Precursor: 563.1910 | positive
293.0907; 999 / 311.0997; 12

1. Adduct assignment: [2M+Na]+
2. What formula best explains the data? C15H14N2O3
3. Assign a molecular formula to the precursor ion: C30H28N4NaO6+
4. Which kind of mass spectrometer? Bruker timsTOF Pro 2
5. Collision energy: 20 eV
6. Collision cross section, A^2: 237.6
